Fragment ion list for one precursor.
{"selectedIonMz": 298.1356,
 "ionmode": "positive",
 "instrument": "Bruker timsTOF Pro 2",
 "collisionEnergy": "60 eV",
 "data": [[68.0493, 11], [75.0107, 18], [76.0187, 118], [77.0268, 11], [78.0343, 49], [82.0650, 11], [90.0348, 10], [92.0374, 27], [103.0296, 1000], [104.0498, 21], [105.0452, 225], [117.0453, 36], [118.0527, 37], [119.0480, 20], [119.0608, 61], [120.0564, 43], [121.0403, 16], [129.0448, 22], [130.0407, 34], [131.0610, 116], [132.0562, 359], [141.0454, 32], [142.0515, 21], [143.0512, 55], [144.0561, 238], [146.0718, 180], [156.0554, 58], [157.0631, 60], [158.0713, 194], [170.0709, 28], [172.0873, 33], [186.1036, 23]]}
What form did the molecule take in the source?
[M+H]+
Neutral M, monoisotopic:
297.1277
Elemental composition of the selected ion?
C17H17FN3O+
Assign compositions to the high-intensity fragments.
144.0561 C8H6N3+, 105.0452 C6H5N2+, 103.0296 C6H3N2+
Note: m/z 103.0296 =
C6H3N2+
Mass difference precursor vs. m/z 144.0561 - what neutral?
C9H11FO
Proposed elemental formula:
C17H16FN3O
Calc. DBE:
11
Present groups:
aniline nitrogen; nitrile; benzene ring; pyridine; piperidine; aryl fluoride
Name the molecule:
6-[4-(4-fluorophenoxy)piperidin-1-yl]pyridine-3-carbonitrile
Elucidated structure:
N#Cc1ccc(N2CCC(Oc3ccc(F)cc3)CC2)nc1
